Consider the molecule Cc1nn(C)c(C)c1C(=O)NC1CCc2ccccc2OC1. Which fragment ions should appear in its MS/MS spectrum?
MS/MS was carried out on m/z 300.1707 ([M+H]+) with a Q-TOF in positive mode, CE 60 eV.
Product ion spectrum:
intense, > 30 %: [91.055 111.092 137.072]
moderate, 5–30 %: [70.066 77.040 79.055 95.061 107.050 109.077 110.084 115.055 117.070 122.048 128.063 131.050 132.057]
CCS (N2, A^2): 178.9
